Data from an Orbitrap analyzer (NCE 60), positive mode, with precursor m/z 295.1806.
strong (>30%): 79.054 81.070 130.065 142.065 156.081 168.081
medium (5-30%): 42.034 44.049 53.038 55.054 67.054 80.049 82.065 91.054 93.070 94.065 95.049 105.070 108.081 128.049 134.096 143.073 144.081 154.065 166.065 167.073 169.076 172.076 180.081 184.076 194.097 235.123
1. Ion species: [M+H]+
2. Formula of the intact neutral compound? C19H22N2O
3. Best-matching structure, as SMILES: C=CC1CN2CCC1CC2C(O)c1ccnc2ccccc12
4. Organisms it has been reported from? Cinchona calisaya, Cinchona pubescens, among others
